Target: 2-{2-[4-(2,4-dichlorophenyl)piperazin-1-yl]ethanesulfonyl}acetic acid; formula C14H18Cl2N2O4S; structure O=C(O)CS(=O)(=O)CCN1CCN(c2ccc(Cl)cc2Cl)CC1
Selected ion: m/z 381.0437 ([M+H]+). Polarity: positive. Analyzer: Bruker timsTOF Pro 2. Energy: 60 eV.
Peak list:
{"peakList": [[188.003,1.00,"C8H8Cl2N+"],[171.972,0.59,"C7H4Cl2N+"],[200.003,0.20,"C9H8Cl2N+"],[153.035,0.20],[228.022,0.19],[152.027,0.19,"C8H7ClN+"],[118.066,0.08,"C8H8N+"],[195.068,0.07,"C10H12ClN2+"],[166.032,0.07],[193.053,0.06,"C7H13O4S+"],[117.058,0.05,"C8H7N+"],[212.999,0.05],[144.961,0.05,"C6H3Cl2+"],[167.038,0.05],[165.022,0.04,"C5H9O4S+"],[179.037,0.03,"C9H8ClN2+"]]}
CCS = 186.4
